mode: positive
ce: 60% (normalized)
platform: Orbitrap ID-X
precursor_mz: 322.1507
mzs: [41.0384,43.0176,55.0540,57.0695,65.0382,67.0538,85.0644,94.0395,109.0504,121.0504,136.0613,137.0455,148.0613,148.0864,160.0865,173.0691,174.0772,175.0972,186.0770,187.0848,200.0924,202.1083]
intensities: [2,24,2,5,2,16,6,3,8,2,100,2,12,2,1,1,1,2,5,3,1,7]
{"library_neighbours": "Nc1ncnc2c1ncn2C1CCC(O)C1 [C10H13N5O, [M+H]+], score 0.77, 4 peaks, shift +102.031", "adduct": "[M+H]+", "formula": "C14H19N5O4", "diagnostic_ions": "57.0695 = butyl cation", "class": "Purines and purine derivatives", "groups": "ester; imidazole; pyrimidine", "name": "famciclovir", "smiles": "CC(=O)OCC(CCn1cnc2cnc(N)nc21)COC(C)=O"}
